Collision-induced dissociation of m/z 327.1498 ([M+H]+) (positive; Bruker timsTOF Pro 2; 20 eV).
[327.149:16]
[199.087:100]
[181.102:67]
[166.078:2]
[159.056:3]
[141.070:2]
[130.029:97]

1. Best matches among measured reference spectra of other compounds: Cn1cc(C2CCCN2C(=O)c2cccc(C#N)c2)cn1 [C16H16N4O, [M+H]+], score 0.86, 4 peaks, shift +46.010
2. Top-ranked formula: C22H18N2O
3. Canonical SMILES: C(#N)c1cccc(C(=O)N2CCCC2c2cccc3ccccc23)c1
